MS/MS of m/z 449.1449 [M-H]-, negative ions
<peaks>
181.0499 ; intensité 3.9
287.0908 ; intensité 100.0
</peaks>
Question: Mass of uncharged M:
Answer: 450.1526
Question: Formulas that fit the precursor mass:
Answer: C21H27ClF4N2S (+0.5 ppm), C13H23ClF4N8O3 (+0.9 ppm), C22H26O10 (-0.9 ppm), C27H22N4OS (+1.7 ppm); 134 CHNOPSFCl formulas within 5 ppm
Question: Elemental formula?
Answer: C22H26O10
Question: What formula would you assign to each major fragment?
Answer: 181.0499 C9H9O4-
Question: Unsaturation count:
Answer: 10
Question: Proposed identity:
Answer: 4-Methoxyphlorizin
Question: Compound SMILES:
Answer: COc1ccc(CCC(=O)c2c(O)cc(O)cc2OC2OC(CO)C(O)C(O)C2O)cc1
Question: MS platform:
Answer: Orbitrap ID-X
Question: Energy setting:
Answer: 20% (normalized)
